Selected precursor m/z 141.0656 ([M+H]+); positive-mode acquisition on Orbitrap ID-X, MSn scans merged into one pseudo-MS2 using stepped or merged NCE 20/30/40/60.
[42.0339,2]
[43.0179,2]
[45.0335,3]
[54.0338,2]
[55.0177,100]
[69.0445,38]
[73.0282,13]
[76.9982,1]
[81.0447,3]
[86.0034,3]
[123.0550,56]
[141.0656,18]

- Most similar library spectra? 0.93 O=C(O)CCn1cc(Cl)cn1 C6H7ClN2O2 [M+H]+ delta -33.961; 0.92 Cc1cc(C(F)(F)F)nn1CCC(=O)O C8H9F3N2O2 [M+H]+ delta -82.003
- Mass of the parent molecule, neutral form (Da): 140.0586
- Which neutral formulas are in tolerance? C6H8N2O2 (-1.8 ppm)
- What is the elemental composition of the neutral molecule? C6H8N2O2
- What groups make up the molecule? carboxylic acid; pyrazole
- Compound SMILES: O=C(O)CCn1cccn1
- What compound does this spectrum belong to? 3-(1H-pyrazol-1-yl)propanoic acid
